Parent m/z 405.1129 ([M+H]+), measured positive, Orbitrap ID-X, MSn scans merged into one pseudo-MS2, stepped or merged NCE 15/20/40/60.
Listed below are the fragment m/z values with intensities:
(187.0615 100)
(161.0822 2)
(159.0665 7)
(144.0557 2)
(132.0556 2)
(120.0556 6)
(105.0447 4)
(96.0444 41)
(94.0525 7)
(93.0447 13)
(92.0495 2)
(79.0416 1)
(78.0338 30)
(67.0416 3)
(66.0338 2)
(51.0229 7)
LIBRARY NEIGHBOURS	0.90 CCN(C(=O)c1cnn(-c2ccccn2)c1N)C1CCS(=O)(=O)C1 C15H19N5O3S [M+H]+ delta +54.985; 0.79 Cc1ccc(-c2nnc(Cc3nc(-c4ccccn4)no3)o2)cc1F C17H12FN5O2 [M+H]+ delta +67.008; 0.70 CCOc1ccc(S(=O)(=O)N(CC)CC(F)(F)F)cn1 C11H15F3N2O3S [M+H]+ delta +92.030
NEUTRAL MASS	404.1055
CANDIDATE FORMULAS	C20H16N6O2S (+0.2 ppm), C11H19ClF6N4O3 (+1.6 ppm), C16H22Cl2F4N2O (+2.7 ppm), C13H18F5N4O3P (+4.8 ppm), C12H20F4N6OS2 (-4.9 ppm); 99 CHNOPSFCl formulas within 5 ppm
FORMULA	C20H16N6O2S
FRAGMENTS	187.0615 C9H7N4O+, 159.0665 C8H7N4+, 78.0338 C5H4N+
SMILES	Nc1c(C(=O)Nc2cccc(NC(=O)c3cccs3)c2)cnn1-c1ccccn1
